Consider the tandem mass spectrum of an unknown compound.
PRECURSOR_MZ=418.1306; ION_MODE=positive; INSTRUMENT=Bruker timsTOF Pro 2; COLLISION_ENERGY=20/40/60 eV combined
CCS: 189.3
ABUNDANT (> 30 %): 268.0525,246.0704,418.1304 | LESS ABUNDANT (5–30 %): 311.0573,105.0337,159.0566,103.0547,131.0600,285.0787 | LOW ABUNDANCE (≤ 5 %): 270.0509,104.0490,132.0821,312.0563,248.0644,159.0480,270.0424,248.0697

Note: [M+Na]+ assumed; M = 418.1306 - 22.9892 = 395.1414 Da.
Mass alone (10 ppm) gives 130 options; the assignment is C20H21N5O2S, error -0.5 ppm, RDBE 13.
Taking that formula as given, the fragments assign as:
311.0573 C13H12N4NaO2S+, loss of C7H9N
285.0787 C12H14N4NaOS+, loss of C8H7NO
268.0525 C12H11N3NaOS+, loss of C8H10N2O
246.0704 C12H12N3OS+, loss of C8H9N2NaO
131.0600 C8H7N2+, loss of C12H14N3NaO2S
Pieces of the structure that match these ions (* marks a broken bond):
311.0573 *C(=O)NC(=O)CSc1nnc(-c2ccccc2)n1CC
285.0787 *NC(=O)CSc1nnc(-c2ccccc2)n1CC
268.0525 *C(=O)CSc1nnc(-c2ccccc2)n1CC
246.0704 *C(=O)CSc1nnc(-c2ccccc2)n1CC
Compound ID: 1-benzyl-3-{2-[(4-ethyl-5-phenyl-4H-1,2,4-triazol-3-yl)sulfanyl]acetyl}urea; molecular formula C20H21N5O2S; SMILES CCn1c(SCC(=O)NC(=O)NCc2ccccc2)nnc1-c1ccccc1
